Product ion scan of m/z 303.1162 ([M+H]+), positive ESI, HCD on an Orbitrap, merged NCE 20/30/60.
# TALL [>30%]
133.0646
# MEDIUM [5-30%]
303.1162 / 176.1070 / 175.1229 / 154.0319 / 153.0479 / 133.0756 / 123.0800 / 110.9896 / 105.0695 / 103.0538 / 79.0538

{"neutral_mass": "302.1089", "precursor_ion": "C16H19N2O2S+", "fragments": "175.1229 C11H15N2+; 154.0319 C7H8NOS+; 153.0479 C7H9N2S+; 133.0756 C8H9N2+; 133.0646 C9H9O+; 110.9896 C5H3OS+; 105.0695 C8H9+; 79.0538 C6H7+", "formula": "C16H18N2O2S", "rdbe": "9", "groups": "amide; benzene ring; thiophene", "smiles": "CCc1ccc(C(=O)NCCNC(=O)c2cccs2)cc1"}
